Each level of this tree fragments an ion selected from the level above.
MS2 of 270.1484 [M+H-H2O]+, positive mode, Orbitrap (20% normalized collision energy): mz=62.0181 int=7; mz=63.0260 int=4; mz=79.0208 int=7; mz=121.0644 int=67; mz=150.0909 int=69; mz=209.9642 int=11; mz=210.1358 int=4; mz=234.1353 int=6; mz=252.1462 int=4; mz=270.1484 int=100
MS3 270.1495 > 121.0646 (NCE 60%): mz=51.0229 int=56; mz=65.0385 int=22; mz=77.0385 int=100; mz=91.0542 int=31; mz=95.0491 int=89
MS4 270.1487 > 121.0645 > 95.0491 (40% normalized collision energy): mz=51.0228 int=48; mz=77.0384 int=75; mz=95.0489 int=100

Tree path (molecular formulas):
C17H20NO2+ -(C9H11NO)-> C8H9O+ -(C2H2)-> C6H7O+
- MolecularFormula: C17H21NO3
- Name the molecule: ritodrine
- Tentative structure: CC(NCCc1ccc(O)cc1)C(O)c1ccc(O)cc1
